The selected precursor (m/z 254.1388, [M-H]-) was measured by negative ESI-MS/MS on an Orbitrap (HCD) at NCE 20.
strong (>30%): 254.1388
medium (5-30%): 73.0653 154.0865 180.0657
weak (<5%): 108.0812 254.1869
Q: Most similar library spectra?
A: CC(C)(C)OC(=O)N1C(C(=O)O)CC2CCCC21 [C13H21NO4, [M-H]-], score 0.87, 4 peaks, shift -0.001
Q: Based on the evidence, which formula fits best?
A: C13H21NO4
Q: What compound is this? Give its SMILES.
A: CC(C)(C)OC(=O)N1CC2C(C1C(=O)O)C2(C)C
